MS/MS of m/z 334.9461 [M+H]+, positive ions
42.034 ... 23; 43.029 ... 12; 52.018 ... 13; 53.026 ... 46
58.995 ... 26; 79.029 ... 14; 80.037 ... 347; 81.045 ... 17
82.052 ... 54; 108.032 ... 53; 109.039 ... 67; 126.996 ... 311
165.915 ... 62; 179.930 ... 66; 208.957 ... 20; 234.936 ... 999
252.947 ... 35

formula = C8H7IN4OS
groups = amide; pyrazole; thiazole
smiles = Cn1ncc(I)c1C(=O)Nc1nccs1
instrument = Orbitrap ID-X
collision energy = 60% (normalized)
